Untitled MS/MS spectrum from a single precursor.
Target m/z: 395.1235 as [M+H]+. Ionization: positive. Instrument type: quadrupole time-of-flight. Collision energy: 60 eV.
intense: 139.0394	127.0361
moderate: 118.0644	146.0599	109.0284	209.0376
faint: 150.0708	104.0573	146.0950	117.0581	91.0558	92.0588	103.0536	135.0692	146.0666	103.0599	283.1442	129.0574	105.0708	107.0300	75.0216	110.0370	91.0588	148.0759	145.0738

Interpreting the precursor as [M+H]+ gives M = 395.1235 - 1.0073, i.e. 394.1162 Da.
Accurate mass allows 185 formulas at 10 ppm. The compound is C19H20F2N2O3S (-0.1 ppm, 10 rings plus double bonds).
Fragment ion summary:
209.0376 C9H9N2O2S+, loss of C10H12F2O
150.0708 C9H9FN+, loss of C10H12FNO3S
146.0599 C9H8NO+, loss of C10H13F2NO2S
127.0361 C7H5F2+, loss of C12H16N2O3S
118.0644 C8H8N+, loss of C11H13F2NO3S
Substructures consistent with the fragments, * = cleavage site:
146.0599 *c1ccc2c(c1)C(=O)NCC2
127.0361 *C(*)c1ccc(F)cc1F
Answer: N-[1-(2,4-difluorophenyl)-2-methylpropyl]-1-oxo-1,2,3,4-tetrahydroisoquinoline-7-sulfonamide; C19H20F2N2O3S; CC(C)C(NS(=O)(=O)c1ccc2c(c1)C(=O)NCC2)c1ccc(F)cc1F
